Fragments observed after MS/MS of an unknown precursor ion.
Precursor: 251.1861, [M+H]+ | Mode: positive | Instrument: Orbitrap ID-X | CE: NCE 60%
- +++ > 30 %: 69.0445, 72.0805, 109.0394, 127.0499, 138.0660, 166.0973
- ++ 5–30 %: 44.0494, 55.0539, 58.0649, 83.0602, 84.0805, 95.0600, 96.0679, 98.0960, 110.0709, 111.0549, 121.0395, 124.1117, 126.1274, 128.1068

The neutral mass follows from [M+H]+ as 251.1861 - 1.0073 = 250.1788 Da.
The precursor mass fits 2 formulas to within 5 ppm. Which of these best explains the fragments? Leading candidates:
C13H22N4O -2.1 ppm, 89%
C12H26O5 +3.2 ppm, 0%
Alternative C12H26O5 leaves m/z 138.0660 unexplained; C13H22N4O annotates it as C6H8N3O+.
The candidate C13H22N4O wins on explained fragment intensity; error -2.1 ppm, RDBE 5.
Diagnostic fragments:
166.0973 C8H12N3O+, loss of C5H11N
138.0660 C6H8N3O+, loss of C7H15N
111.0549 C5H7N2O+, loss of C8H16N2
109.0394 C5H5N2O+, loss of C8H18N2
95.0600 C5H7N2+, loss of C8H16N2O
84.0805 C5H10N+, loss of C8H13N3O
72.0805 C4H10N+, loss of C9H13N3O
69.0445 C3H5N2+, loss of C10H18N2O
44.0494 C2H6N+, loss of C11H17N3O
The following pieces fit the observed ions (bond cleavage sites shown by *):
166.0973 *C(=O)Nc1c(C)nn(CC)c1C
138.0660 *C(=O)Nc1c(C)nn(*)c1C
111.0549 *CN(C(=O)N*)C1CC1
109.0394 *CN(C(=O)N*)C1CC1
Pretty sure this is 3-cyclopropyl-3-ethyl-1-(1-ethyl-3,5-dimethyl-1H-pyrazol-4-yl)urea, C13H22N4O, SMILES CCN(C(=O)Nc1c(C)nn(CC)c1C)C1CC1.
